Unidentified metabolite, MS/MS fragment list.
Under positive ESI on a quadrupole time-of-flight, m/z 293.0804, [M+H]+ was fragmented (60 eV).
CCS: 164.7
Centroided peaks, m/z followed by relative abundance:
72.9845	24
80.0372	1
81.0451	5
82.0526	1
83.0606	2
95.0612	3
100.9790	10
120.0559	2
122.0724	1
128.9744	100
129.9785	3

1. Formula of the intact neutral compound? C13H13ClN4O2
2. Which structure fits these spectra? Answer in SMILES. O=C(c1ccc(Cl)o1)N1CCN(c2cnccn2)CC1
